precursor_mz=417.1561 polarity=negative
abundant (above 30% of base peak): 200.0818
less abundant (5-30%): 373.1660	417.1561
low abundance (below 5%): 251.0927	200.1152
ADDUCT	[M-H]-
FORMULA	C23H22N4O4
NEUTRAL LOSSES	CO2 (carbon dioxide) to 373.1660
SMILES	CCOc1ccccc1C1C=C(C(=O)O)Nc2c(C(=O)Nc3cccc(C)c3)cnn21
INSTRUMENT	Orbitrap ID-X
COLLISION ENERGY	NCE 20
